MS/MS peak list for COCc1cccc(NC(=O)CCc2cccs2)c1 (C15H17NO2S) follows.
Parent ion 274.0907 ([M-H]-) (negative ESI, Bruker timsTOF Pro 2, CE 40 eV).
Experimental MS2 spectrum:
high (above 30% of base peak):
111.028 136.078 106.066
mid (5-30%):
82.997 109.012 105.059 104.052
low (below 5%):
168.045 146.060 137.007 274.085
Collision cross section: 171.3
